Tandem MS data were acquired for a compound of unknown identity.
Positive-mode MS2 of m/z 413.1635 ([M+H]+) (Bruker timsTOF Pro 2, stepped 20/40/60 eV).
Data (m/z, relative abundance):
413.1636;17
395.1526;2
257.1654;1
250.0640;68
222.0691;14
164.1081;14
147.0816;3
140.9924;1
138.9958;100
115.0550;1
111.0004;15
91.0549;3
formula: C23H25ClN2O3
groups: amide; methoxy; benzene ring; piperidine; aryl chloride
smiles: COc1cccc(C2(NC(=O)C3CCCN(C(=O)c4ccc(Cl)cc4)C3)CC2)c1
name: 1-(4-chlorobenzoyl)-N-[1-(3-methoxyphenyl)cyclopropyl]piperidine-3-carboxamide
